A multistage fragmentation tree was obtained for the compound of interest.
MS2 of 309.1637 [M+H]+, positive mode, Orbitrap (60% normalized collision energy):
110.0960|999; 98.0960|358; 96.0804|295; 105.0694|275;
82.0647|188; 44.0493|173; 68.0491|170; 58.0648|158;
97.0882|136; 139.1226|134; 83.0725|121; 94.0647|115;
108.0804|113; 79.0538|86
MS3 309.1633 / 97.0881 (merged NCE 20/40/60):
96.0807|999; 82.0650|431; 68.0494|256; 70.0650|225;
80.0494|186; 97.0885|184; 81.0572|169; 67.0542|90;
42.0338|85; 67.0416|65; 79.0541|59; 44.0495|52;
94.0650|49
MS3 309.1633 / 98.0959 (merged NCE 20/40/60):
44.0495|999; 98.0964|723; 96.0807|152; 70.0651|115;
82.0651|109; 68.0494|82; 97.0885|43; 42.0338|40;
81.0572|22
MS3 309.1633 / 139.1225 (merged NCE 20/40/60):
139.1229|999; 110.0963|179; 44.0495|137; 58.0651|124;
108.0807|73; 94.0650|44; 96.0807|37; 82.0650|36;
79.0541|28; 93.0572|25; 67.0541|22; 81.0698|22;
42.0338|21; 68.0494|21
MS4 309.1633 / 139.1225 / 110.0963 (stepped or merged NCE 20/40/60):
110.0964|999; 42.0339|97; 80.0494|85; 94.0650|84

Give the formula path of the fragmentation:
C16H25N2O2S+, minus C10H14NO2S gives C6H11N+
C16H25N2O2S+, minus C10H13NO2S gives C6H12N+
C16H25N2O2S+, minus C8H10O2S gives C8H15N2+, minus CH3N gives C7H12N+
{"formula": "C16H24N2O2S", "name": "2-(2,4-dimethylbenzenesulfonyl)-5-methyl-octahydro-1H-pyrrolo[3,4-c]pyridine", "smiles": "Cc1ccc(S(=O)(=O)N2CC3CCN(C)CC3C2)c(C)c1"}
